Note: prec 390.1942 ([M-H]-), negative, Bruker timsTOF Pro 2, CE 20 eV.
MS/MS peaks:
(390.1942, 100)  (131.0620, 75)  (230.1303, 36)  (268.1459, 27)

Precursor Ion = C22H24N5O2-
Fragments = 268.1459 C16H18N3O-; 230.1303 C13H16N3O-; 131.0620 C8H7N2-
Formula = C22H25N5O2
Name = 5-[(3aS,6aS)-2-(2-ethyl-1H-imidazole-4-carbonyl)-octahydrocyclopenta[c]pyrrol-3a-yl]-3-benzyl-1,2,4-oxadiazole
Smiles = CCc1nc(C(=O)N2CC3CCCC3(c3nc(Cc4ccccc4)no3)C2)c[nH]1
